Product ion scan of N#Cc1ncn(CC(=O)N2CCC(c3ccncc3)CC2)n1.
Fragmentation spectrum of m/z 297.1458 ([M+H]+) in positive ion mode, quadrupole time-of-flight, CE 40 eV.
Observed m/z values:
80.0494: I = 0.30
106.0654: I = 0.71
120.0810: I = 0.83
130.0654: I = 0.25
132.0807: I = 0.42
161.1077: I = 1.00
175.1235: I = 0.88
297.1459: I = 0.84
Collision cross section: 167.5
